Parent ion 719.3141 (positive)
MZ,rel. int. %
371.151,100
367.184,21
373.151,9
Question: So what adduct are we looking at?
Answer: [2M+Na]+
Question: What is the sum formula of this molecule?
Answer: C17H24N4O2S
Question: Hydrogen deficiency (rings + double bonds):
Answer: 8
Question: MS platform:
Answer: Bruker timsTOF Pro 2
Question: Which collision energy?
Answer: 20/40/60 eV combined
Question: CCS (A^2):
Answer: 265.6
